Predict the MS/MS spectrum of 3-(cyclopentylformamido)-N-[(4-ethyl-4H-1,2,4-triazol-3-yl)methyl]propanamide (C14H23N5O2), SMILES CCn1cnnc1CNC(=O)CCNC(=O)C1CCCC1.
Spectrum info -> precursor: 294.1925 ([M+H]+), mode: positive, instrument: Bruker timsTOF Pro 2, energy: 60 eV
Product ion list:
    m/z: 69.070; height: 31; ann: C5H9+
    m/z: 70.040; height: 44; ann: C2H4N3+
    m/z: 82.040; height: 13; ann: C3H4N3+
    m/z: 97.065; height: 3; ann: C6H9O+
    m/z: 98.072; height: 100; ann: C4H8N3+
    m/z: 99.070; height: 12
    m/z: 110.072; height: 46; ann: C5H8N3+
    m/z: 114.092; height: 2; ann: C6H12NO+
    m/z: 127.098; height: 31; ann: C5H11N4+
